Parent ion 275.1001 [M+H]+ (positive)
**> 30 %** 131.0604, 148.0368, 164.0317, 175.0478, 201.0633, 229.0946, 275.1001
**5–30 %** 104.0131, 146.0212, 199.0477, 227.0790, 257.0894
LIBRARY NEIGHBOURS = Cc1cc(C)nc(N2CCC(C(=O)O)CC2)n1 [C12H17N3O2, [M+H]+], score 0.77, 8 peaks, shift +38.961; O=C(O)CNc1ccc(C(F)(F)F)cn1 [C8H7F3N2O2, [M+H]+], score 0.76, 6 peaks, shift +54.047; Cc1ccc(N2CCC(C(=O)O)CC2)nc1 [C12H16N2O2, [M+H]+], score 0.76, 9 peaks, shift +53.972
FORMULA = C12H13F3N2O2
FRAGMENTS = 257.0894 C12H12F3N2O+; 229.0946 C11H12F3N2+; 227.0790 C11H10F3N2+; 201.0633 C9H8F3N2+; 199.0477 C9H6F3N2+; 175.0478 C7H6F3N2+; 148.0368 C6H5F3N+; 131.0604 C8H7N2+
SMILES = O=C(O)C1CCN(c2ccc(C(F)(F)F)cn2)CC1
INSTRUMENT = Orbitrap ID-X, MSn scans merged into one pseudo-MS2
COLLISION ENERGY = NCE 20/30/40/45/60 merged
